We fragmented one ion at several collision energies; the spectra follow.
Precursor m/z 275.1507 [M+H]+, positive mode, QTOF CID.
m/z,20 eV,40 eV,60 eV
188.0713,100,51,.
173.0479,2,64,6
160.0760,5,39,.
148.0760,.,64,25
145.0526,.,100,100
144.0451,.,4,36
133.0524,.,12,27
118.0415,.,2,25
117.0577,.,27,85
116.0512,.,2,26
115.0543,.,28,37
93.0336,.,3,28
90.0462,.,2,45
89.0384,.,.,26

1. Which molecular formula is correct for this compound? C14H18N4O2
2. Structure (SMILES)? CCc1c(C(N)=O)nnn1-c1ccc(OC(C)C)cc1
